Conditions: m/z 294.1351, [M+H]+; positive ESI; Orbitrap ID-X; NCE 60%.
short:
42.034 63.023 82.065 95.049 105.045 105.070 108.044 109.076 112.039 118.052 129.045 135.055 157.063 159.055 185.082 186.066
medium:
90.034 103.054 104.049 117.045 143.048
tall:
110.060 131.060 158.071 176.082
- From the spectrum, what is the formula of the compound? C16H15N5O
- Putative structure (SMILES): Cc1cc(NC(=O)c2cncc(-c3cnn(C)c3)c2)ccn1
